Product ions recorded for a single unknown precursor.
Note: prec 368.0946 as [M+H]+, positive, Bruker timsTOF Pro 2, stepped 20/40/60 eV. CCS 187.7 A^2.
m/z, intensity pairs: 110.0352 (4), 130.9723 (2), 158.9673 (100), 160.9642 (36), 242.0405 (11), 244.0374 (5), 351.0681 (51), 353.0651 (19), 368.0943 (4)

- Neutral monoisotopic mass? 367.0870
- Which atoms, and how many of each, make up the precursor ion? C15H19ClN5O2S+
- Which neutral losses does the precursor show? H3N (ammonia) to 351.0681
- Suggest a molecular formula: C15H18ClN5O2S
- Ring/double-bond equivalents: 9
- Groups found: amide, aniline nitrogen, piperidine, thiophene, imidazole, aryl chloride
- Deduced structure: Cc1csc(C(=O)N2CCC(n3cnc(C(N)=O)c3N)CC2)c1Cl
